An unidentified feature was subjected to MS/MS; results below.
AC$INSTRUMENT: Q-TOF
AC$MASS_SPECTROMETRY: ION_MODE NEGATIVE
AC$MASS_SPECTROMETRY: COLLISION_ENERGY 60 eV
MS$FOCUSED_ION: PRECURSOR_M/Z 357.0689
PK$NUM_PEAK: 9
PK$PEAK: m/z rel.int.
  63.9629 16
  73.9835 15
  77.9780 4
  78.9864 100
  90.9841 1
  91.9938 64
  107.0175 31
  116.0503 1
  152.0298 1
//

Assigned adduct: [M-H]-. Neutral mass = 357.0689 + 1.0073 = 358.0762 Da.
Even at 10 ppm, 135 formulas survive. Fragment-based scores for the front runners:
C10H16F2N4O6S +0.9 ppm, 100%
C13H18N4O4S2 -2.2 ppm, 100%
C15H19ClN2O4S +2.2 ppm, 100%
C14H19N2O5PS +2.6 ppm, 100%
Coverage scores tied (C15H19ClN2O4S, C13H18N4O4S2); formula set to C15H19ClN2O4S (+2.2 ppm, RDBE 7).
Explained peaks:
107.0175 C3H7O2S-, loss of C12H11ClN2O2
91.9938 C2H4O2S-, loss of C13H14ClN2O2
78.9864 CH3O2S-, loss of C14H15ClN2O2
77.9780 CH2O2S-, loss of C14H16ClN2O2
73.9835 C2H2OS-, loss of C13H16ClN2O3
63.9629 O2S-, loss of C15H18ClN2O2
Substructure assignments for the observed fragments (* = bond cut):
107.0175 *C(C)S(C)(=O)=O
78.9864 *S(C)(=O)=O
77.9780 *S(C)(=O)=O
ID: O=C1C(NC(=O)C(C)S(C)(=O)=O)CCCN1c1ccccc1Cl  FORMULA: C15H19ClN2O4S
Stereochemistry: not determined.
